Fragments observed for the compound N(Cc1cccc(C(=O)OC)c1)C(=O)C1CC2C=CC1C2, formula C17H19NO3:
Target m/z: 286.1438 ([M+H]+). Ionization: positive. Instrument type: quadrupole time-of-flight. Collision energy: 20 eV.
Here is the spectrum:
>30%:
188.071
5-30%:
149.060,220.097,254.118,286.144
